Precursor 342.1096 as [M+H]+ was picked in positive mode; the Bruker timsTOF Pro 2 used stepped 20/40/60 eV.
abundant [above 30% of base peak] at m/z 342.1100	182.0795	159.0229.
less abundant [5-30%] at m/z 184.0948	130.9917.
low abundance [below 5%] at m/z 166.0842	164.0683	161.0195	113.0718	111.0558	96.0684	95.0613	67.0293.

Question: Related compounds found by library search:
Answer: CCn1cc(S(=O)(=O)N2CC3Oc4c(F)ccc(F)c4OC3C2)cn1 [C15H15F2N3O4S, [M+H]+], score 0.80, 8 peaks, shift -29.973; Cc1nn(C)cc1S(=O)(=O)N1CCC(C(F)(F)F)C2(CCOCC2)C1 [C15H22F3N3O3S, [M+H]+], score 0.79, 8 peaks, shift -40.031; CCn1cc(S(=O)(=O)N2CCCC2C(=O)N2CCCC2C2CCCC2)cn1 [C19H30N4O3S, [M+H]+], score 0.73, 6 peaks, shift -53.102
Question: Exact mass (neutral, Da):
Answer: 341.1021
Question: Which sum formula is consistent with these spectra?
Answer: C12H18F3N3O3S
Question: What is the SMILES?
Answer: C1CN(S(=O)(=O)c2cnn(CC)c2)CCC1C(O)C(F)(F)F
